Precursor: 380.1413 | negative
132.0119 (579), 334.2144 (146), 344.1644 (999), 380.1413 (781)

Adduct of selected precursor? [M+Cl]-. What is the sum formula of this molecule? C15H27N3O4S. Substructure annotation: amide; lactam; sulfonamide; piperazine. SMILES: C1CC(C)(CC(=O)N2CC(=O)N(C(C)C)C(C)(C)C2)NS1(=O)=O. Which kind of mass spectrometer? Orbitrap ID-X. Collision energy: NCE 15.
